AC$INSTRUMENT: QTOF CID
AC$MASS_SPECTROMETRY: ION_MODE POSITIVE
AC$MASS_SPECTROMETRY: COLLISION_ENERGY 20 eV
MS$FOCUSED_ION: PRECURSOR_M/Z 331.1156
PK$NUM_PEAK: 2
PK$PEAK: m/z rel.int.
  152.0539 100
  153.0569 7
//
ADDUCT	[M+H]+
NEUTRAL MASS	330.1072
PRECURSOR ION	C14H23N2O3S2+
FRAGMENTS	152.0539 C8H10NS+
FORMULA	C14H22N2O3S2
RDBE	5
GROUPS	methoxy; sulfonamide; thiazole
SMILES	C1CCC(NS(=O)(=O)C2(COC)CC2C)(c2nccs2)C1
